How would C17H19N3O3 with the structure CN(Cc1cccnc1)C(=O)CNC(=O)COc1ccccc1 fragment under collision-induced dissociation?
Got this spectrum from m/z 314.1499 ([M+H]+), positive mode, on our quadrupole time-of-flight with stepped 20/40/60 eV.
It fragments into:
peak_mz = 65.0392, 77.0387, 79.0550, 80.0496, 92.0502, 93.0579, 94.0659, 107.0503, 121.0773, 123.0925, 135.0919, 161.0711, 164.0715, 186.0907, 192.0633, 314.1514
I = 6, 24, 8, 8, 66, 7, 39, 28, 4, 100, 4, 4, 26, 7, 9, 67
Ion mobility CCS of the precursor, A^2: 163.3
